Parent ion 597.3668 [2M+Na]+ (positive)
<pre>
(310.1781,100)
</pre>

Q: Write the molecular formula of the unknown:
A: C18H25NO2
Q: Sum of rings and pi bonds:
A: 7
Q: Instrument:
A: Bruker timsTOF Pro 2
Q: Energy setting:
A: 40 eV
Q: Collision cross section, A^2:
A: 252.9
